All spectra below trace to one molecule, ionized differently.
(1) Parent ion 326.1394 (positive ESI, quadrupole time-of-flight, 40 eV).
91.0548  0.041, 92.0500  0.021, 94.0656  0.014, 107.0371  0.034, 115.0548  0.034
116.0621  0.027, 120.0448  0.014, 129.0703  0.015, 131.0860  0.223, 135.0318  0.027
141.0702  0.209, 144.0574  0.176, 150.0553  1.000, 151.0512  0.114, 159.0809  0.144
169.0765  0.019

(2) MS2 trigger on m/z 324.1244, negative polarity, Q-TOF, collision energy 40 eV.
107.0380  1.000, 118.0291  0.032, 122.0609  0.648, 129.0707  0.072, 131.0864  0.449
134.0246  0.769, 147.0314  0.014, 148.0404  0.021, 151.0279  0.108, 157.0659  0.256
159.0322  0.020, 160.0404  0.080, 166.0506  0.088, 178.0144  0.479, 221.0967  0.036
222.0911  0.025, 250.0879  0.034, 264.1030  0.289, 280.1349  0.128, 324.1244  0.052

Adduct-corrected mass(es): 325.1321 from 326.1394 as [M+H]+, 325.1317 from 324.1244 as [M-H]-.
Write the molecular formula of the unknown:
C19H19NO4
Fragmentation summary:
from the [M+H]+ precursor, 159.0809 C11H11O+; 150.0553 C8H8NO2+; 144.0574 C10H8O+; 141.0702 C11H9+; 131.0860 C10H11+
2D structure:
COc1cc(NC(=O)C2CC2c2cccc(C)c2)ccc1C(=O)O
